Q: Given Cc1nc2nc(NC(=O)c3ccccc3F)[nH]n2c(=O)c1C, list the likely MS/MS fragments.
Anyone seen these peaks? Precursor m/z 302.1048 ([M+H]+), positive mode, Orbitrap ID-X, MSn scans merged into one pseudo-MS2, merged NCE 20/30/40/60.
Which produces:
strong (>30%): 75.023 123.024 302.105
medium (5-30%): 74.015 95.029 113.040 123.035 284.094
weak (<5%): 80.049 135.055
